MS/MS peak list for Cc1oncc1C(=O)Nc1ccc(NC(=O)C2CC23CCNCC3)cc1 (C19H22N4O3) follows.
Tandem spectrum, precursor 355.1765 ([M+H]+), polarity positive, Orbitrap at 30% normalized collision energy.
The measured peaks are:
246.160 / 100.0 (C14H20N3O+)
217.134 / 34.5 (C13H17N2O+)
138.091 / 29.0 (C8H12NO+)
151.061 / 13.7
109.065 / 8.6 (C7H9O+)
119.049 / 7.5 (C8H7O+)
228.150 / 5.8 (C14H18N3+)
194.073 / 5.6 (C14H10O+)
